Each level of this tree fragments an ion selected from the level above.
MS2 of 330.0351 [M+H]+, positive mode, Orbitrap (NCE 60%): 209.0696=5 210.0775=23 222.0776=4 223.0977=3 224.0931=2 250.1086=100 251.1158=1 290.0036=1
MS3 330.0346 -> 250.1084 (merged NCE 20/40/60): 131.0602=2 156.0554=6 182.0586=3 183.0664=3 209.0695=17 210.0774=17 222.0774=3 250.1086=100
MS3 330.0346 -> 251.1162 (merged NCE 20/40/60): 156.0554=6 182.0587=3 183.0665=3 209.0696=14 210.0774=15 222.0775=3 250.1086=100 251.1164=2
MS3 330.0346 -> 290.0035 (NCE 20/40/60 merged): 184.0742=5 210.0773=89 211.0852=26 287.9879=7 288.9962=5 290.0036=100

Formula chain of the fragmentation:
C14H13BrN5+ -(BrH)-> C14H12N5+
C14H13BrN5+ -(Br)-> C14H13N5+
C14H13BrN5+ -(C3H4)-> C11H9BrN5+
- Which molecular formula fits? C14H12BrN5
- Structure, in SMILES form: Brc1ccccc1Nc1ncnc2c1ncn2C1CC1
